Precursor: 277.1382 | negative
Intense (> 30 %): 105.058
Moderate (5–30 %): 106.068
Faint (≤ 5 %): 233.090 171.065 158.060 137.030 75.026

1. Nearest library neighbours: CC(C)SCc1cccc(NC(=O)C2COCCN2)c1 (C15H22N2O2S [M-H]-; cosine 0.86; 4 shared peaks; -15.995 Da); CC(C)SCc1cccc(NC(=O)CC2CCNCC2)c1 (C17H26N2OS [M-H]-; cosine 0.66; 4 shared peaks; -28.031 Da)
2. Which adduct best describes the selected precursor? [M-H]-
3. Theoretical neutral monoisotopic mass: 278.1453
4. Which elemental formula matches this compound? C15H22N2OS
5. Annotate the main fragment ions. 137.030 C7H7NS-; 105.058 C7H7N-; 75.026 C3H7S-
6. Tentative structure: CC(C)SCc1cccc(NC(=O)C2CCNC2)c1
7. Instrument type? Bruker timsTOF Pro 2
8. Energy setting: 60 eV
9. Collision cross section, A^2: 172.5
